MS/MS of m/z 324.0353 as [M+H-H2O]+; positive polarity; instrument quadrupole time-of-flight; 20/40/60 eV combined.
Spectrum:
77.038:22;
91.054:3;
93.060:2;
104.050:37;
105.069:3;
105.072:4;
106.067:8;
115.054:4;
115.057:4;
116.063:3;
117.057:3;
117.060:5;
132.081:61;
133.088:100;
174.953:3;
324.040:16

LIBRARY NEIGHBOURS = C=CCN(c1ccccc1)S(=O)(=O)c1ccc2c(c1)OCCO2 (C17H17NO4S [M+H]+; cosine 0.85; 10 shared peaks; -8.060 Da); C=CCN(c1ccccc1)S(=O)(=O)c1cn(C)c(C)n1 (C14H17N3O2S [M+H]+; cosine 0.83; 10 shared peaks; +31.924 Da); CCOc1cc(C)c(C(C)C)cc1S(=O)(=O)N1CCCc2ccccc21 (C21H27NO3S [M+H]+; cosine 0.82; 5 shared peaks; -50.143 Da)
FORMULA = C14H15NO5S2
DIAGNOSTIC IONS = 77.038 = phenyl
RDBE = 8
SMILES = CC(O)CN(c1ccccc1)S(=O)(=O)c1cc(C(=O)O)cs1
NAME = 5-[(2-hydroxypropyl)(phenyl)sulfamoyl]thiophene-3-carboxylic acid
